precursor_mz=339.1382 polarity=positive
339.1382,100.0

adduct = [M+H]+
neutral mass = 338.1314
candidate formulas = C9H19F5N6S (-0.8 ppm), C17H18N6S (-1.3 ppm), C14H24F2N2OS2 (+3.3 ppm); 32 CHNOPSFCl formulas within 5 ppm
formula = C17H18N6S
precursor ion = C17H19N6S+
instrument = Orbitrap ID-X
collision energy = NCE 15%
